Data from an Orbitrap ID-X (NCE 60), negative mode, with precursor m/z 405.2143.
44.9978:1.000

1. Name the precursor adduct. [M+HCOO]-
2. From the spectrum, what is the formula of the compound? C19H28N4O3
3. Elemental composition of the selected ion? C20H29N4O5-
4. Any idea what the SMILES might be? COc1ccnc(N2CCN(C(=O)C3CC(=O)N(CC(C)C)C3)CC2)c1
